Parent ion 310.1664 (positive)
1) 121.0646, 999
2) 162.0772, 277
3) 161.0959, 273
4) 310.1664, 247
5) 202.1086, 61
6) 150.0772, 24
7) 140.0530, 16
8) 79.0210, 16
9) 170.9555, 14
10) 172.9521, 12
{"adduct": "[M+H-H2O]+", "neutral_mass": "327.1695", "formula": "C17H21N5O2", "precursor_ion": "C17H20N5O+", "fragments": "202.1086 C10H12N5+, 162.0772 C7H8N5+, 161.0959 C11H13O+, 121.0646 C8H9O+", "diagnostic_ions": "121.0646 = methoxybenzyl", "rdbe": "10", "smiles": "COc1ccc(CC(C)(O)CNc2ncnc3c2ncn3C)cc1", "instrument": "Orbitrap ID-X", "collision_energy": "30% (normalized)"}
